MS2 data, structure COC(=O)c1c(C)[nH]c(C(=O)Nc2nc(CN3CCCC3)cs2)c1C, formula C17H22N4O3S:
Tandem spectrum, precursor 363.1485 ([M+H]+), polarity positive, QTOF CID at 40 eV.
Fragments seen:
intense, > 30 %: 113.017 [C4H5N2S+] 180.066 [C9H10NO3+] 184.091 [C8H14N3S+]
moderate, 5–30 %: 72.081 [C4H10N+] 138.997 [C5H3N2OS+] 210.069 [C9H12N3OS+]
faint, ≤ 5 %: 70.065 [C4H8N+] 115.013 115.032 [C4H7N2S+] 120.045 [C7H6NO+] 148.040 [C8H6NO2+] 186.086
